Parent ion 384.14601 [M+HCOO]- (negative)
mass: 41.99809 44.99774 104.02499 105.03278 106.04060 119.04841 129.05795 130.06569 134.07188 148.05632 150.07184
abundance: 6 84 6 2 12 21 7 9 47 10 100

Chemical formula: C18H18FN5O. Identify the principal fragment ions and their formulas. 150.07184 C9H9FN-; 148.05632 C9H7FN-; 106.04060 C5H4N3-. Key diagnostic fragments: 41.99809 = cyanate. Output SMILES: Cn1cc(-c2nn(C)cc2C(=O)Nc2ccc(F)c(C3CC3)c2)cn1. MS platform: Orbitrap ID-X. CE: NCE 60%.
